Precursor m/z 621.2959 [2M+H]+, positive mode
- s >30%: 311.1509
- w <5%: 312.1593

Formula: C17H18N4O2
Instrument: Bruker timsTOF Pro 2
Collision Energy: 20 eV
Ccs: 241.5
